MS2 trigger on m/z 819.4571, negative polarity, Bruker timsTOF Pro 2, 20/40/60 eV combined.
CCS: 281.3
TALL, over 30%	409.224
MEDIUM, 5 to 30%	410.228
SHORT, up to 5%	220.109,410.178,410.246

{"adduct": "[2M-H]-", "formula": "C23H30N4O3", "fragments": "409.224 C23H29N4O3-", "name": "3-[4-methyl-2-(morpholin-4-yl)-6-oxo-1,6-dihydropyrimidin-5-yl]-N-[(1-phenylcyclobutyl)methyl]propanamide", "smiles": "Cc1nc(N2CCOCC2)[nH]c(=O)c1CCC(=O)NCC1(c2ccccc2)CCC1"}
